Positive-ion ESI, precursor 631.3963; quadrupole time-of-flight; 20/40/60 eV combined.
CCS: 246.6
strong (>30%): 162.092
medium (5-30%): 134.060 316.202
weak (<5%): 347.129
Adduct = [2M+H]+
Neutral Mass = 315.1947
Formula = C18H25N3O2
Fragments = 316.202 C18H26N3O2+, 162.092 C10H12NO+, 134.060 C8H8NO+
Smiles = Cn1ccc(C(=O)NC2CCC(=O)NC2C2CC2)c1C1CCC1
